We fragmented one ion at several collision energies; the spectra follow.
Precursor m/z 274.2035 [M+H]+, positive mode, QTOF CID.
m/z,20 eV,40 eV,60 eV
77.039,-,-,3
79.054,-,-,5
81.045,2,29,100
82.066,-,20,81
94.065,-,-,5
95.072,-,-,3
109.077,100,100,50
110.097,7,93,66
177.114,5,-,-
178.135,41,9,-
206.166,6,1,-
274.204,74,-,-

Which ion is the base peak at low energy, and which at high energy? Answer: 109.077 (C6H9N2+) and 81.045 (C4H5N2+), respectively.
{"formula": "C15H23N5", "smiles": "CCn1ccnc1CN1CCCCC1Cn1cccn1"}
